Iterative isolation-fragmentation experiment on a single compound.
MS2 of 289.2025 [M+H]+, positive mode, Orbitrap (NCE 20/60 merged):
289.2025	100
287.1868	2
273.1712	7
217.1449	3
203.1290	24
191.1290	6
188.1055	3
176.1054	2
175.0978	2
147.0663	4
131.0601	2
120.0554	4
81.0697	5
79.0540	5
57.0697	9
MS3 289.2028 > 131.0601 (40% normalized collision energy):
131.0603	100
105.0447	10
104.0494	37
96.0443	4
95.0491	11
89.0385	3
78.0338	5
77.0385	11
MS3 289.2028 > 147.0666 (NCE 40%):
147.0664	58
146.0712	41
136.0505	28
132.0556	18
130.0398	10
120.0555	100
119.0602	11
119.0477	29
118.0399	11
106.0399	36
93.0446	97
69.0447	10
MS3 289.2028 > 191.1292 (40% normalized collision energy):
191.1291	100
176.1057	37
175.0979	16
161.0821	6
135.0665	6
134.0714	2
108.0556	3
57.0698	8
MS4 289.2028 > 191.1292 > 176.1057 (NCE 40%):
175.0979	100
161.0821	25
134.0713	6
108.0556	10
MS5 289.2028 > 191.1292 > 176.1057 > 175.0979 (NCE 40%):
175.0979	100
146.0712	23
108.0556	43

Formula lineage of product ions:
C16H25N4O+ -(C9H18O)-> C7H7N4+
C16H25N4O+ -(C6H10O)-> C10H15N4+ -(CH3)-> C9H12N4+ -(H)-> C9H11N4+
Which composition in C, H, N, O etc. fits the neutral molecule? C16H24N4O. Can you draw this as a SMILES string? CC(C)(C)c1cc2c(N3CCC(CO)CC3)nccn2n1.
